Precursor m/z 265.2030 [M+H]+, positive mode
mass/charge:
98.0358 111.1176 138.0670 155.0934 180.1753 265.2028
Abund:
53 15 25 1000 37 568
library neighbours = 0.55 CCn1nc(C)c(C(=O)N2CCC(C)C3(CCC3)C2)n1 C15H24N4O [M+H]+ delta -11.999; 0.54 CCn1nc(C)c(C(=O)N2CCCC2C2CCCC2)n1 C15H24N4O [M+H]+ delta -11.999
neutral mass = 264.1950
formula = C14H24N4O
fragments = 180.1753 C12H22N+; 155.0934 C6H11N4O+; 98.0358 C3H4N3O+
rdbe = 5
groups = tertiary amine
smiles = CCC1CCC(N(Cc2nc(=O)[nH][nH]2)C2CC2)CC1
instrument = Bruker timsTOF Pro 2
collision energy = 20 eV
ccs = 166.1
